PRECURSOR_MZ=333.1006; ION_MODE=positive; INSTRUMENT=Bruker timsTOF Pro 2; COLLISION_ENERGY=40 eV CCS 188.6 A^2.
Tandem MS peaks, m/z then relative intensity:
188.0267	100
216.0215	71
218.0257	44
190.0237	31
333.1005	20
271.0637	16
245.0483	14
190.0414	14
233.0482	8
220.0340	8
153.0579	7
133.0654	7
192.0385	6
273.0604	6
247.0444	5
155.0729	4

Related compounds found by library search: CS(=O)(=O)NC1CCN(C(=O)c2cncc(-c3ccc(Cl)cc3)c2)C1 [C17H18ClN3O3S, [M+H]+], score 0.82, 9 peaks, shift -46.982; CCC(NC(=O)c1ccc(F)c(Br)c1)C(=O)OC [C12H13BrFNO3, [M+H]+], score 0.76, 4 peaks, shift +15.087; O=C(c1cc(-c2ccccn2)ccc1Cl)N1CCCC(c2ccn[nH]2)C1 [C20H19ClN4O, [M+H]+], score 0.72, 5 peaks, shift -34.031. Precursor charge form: [M+H]+. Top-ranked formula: C17H17ClN2O3. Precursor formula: C17H18ClN2O3+. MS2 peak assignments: 271.0637 C15H12ClN2O+, 216.0215 C12H7ClNO+, 188.0267 C11H7ClN+. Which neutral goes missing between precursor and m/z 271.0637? C2H6O2. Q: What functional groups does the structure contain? amide; benzene ring; pyridine; aryl chloride. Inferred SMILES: O=C(NCC1COCCO1)c1cncc(-c2ccc(Cl)cc2)c1.
